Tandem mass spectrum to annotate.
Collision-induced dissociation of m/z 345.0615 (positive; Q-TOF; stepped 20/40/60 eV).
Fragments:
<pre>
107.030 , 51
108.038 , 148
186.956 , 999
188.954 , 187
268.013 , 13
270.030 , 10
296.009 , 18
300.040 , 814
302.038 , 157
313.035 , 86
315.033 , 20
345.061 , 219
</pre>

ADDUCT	[M+H]+
NEUTRAL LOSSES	CH3NO (formamide (or NH3 + CO)) to 300.040
FORMULA	C14H18BrFN2O2
SMILES	COCC1(C(N)=O)CCCN1Cc1cccc(Br)c1F
